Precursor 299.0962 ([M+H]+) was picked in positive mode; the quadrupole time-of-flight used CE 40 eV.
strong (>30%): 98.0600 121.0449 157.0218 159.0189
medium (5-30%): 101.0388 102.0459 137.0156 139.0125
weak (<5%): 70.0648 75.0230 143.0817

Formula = C14H16ClFN2O2
Name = (2R)-N-[(1S)-1-(2-chloro-4-fluorophenyl)ethyl]-6-oxopiperidine-2-carboxamide
Smiles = c1c(F)ccc(C(C)NC(=O)C2CCCC(=O)N2)c1Cl
